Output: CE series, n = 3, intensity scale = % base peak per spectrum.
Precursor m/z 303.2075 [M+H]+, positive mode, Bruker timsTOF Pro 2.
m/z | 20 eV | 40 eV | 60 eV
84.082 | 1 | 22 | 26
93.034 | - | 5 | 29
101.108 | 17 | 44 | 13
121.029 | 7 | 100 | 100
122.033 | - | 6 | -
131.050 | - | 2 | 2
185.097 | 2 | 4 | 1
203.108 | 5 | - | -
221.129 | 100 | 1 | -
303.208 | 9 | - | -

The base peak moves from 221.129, C12H17N2O2+, at the lowest energy to 121.029, C7H5O2+, at the highest.
1. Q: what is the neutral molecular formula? C18H26N2O2
2. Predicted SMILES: C1(CN)CCN(C(=O)c2ccccc2OC2CCCCC2)C1
